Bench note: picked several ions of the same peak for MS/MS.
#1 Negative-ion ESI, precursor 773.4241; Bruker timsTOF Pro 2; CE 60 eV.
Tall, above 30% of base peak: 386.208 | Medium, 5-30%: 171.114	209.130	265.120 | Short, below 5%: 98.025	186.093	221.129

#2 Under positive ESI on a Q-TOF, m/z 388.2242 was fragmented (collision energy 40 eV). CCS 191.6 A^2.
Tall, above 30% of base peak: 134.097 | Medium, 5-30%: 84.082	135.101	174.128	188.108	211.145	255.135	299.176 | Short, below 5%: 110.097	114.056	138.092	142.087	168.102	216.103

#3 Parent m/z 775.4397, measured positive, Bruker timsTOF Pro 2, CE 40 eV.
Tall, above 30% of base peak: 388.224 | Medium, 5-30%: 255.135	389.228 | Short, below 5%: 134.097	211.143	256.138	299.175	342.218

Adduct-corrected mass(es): 387.2157 from 773.4241 as [2M-H]-; 387.2169 from 388.2242 as [M+H]+; 387.2162 from 775.4397 as [2M+H]+.
Top-ranked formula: C21H29N3O4. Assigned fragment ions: from the [2M+H]+ precursor, 388.224 C21H30N3O4+; 342.218 C20H28N3O2+. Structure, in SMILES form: Cc1cccc(N2CC(C(=O)N3CCC(N(C)CC(=O)O)CC3)CC2=O)c1C.
